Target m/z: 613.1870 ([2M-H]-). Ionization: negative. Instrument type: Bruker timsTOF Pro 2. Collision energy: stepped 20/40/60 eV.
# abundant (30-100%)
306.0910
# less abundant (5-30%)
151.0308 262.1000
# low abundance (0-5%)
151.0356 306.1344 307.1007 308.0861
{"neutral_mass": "307.0975", "formula": "C16H18ClNO3", "fragments": "306.0910 C16H17ClNO3-; 262.1000 C15H17ClNO-", "smiles": "O=C(O)C1CCCN(C(=O)C2(c3ccc(Cl)cc3)CC2)C1", "name": "1-[1-(4-chlorophenyl)cyclopropanecarbonyl]piperidine-3-carboxylic acid"}
